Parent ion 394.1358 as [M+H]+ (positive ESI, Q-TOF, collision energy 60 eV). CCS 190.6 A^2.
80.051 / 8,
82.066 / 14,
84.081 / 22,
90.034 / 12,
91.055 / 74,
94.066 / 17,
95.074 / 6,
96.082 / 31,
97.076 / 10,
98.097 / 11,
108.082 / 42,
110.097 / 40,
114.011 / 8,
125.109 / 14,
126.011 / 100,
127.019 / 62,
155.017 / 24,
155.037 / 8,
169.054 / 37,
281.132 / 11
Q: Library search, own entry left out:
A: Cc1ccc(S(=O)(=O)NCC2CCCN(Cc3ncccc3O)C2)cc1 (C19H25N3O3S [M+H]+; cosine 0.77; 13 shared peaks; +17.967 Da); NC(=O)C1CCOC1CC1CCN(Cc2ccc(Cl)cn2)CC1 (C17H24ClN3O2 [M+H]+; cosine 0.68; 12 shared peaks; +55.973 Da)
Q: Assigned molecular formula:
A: C19H24ClN3O2S
Q: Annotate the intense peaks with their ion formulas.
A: 169.054 C8H10ClN2+, 155.017 C7H7O2S+, 126.011 C6H5ClN+, 110.097 C7H12N+, 108.082 C7H10N+, 96.082 C6H10N+, 91.055 C7H7+, 84.081 C5H10N+
Q: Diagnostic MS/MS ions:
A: 84.081 = tetrahydropyridinium (piperidine type)
Q: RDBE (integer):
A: 9
Q: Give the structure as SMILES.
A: Cc1ccc(S(=O)(=O)NCC2CCCN(Cc3ncccc3Cl)C2)cc1
